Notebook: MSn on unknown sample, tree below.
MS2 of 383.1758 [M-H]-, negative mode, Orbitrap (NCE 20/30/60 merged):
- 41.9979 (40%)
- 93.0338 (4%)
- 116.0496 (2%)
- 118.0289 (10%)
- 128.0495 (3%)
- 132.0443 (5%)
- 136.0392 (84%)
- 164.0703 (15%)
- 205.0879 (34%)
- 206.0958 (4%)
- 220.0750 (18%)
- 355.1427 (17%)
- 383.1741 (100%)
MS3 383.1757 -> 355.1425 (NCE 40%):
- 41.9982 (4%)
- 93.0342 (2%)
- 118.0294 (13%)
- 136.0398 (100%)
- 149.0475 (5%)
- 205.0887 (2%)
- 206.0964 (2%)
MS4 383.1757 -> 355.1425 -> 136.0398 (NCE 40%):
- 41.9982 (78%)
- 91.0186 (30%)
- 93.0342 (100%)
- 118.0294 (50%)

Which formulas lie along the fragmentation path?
C25H23N2O2- -(C2H4)-> C23H19N2O2- -(C16H13N)-> C7H6NO2-
1. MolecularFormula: C25H24N2O2
2. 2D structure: CCOc1ccccc1C(=O)NCC(c1ccccc1)c1c[nH]c2ccccc12
